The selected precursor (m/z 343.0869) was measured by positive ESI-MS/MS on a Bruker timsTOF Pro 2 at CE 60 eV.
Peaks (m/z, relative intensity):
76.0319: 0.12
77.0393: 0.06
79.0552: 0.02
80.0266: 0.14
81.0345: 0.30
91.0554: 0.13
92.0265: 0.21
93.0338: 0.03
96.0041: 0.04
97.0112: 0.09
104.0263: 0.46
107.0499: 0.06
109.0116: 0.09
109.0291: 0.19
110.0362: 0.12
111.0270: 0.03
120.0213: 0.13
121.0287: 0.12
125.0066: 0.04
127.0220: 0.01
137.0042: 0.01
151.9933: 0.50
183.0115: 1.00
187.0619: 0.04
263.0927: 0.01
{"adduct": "[M+H]+", "formula": "C16H14N4O3S", "smiles": "CS(=O)(=O)c1ccccc1C(=O)Nc1cccc(-c2nnc[nH]2)c1"}
